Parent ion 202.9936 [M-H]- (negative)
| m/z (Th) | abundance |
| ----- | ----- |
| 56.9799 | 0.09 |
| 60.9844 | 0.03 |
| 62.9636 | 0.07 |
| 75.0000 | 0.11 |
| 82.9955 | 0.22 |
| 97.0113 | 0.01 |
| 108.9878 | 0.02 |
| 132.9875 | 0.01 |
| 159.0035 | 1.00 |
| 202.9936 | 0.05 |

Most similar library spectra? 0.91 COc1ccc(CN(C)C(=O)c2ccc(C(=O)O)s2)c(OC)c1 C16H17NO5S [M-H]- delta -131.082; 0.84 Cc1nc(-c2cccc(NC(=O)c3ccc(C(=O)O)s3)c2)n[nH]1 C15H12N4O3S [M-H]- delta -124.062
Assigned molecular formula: C7H9O3PS
Peak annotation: 159.0035 C6H8OPS-; 82.9955 C4H3S-; 75.0000 C2H4OP-
Functional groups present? carboxylic acid; thiophene
Please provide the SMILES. CP(C)(=O)c1csc(C(=O)O)c1
Instrument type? Orbitrap ID-X
Collision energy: stepped or merged NCE 15/20/60
